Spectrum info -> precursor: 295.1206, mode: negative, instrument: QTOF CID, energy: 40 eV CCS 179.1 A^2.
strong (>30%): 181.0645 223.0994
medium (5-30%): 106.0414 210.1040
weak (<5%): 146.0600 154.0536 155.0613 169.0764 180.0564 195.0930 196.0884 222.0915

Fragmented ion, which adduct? [M-H]-. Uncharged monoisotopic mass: 296.1273. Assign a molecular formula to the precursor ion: C16H15N4O2-. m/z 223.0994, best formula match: C13H11N4-. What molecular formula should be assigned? C16H16N4O2. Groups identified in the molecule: carboxylic acid; benzene ring; pyrazole. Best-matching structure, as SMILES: CCn1cc(-c2nn(-c3ccccc3)cc2C(=O)O)c(C)n1. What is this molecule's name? 1'-ethyl-3'-methyl-1-phenyl-1H,1'H-[3,4'-bipyrazole]-4-carboxylic acid.
